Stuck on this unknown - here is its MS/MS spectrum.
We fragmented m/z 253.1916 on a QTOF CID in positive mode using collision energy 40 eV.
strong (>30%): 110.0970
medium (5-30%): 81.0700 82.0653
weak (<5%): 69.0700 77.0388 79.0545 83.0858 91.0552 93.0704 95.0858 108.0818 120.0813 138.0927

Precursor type [M+H]+; M(neutral) = 253.1916 - 1.0073 = 252.1843 Da.
Mass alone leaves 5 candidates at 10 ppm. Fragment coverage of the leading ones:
C7H24N8S -0.6 ppm, 4%
C14H24N2O2 +2.2 ppm, 100%
C11H25FN2O3 -2.4 ppm, 3%
C7H21FN8O +8.3 ppm, 6%
The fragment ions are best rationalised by C14H24N2O2 (delta +2.2 ppm, RDBE 4).
Main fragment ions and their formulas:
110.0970 C7H12N+, loss of C7H13NO2
82.0653 C5H8N+, loss of C9H17NO2
81.0700 C6H9+, loss of C8H16N2O2
The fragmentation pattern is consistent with O=C(NC1CC(CCO)C1)C12CCCC1NCC2, formula C14H24N2O2.
Other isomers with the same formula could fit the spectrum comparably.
